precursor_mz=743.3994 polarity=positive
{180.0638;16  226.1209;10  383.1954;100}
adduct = [2M+Na]+
formula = C20H28N2O4
smiles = O=C(NCC1CCC(CO)O1)N1CCCC2OC(c3ccccc3)CC21
instrument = Bruker timsTOF Pro 2
collision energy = 60 eV
ccs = 261.2
